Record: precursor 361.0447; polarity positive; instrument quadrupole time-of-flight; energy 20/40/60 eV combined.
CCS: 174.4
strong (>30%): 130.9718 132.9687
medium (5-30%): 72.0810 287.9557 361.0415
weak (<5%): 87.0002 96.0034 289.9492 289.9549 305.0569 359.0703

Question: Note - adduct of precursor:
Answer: [M+H]+
Question: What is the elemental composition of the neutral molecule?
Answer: C14H17ClN2O3S2
Question: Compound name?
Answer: 1-[(5-chlorothiophen-2-yl)methyl]-N,N-diethyl-6-oxo-1,6-dihydropyridine-3-sulfonamide
Question: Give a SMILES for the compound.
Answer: O=c1ccc(S(=O)(=O)N(CC)CC)cn1Cc1ccc(Cl)s1
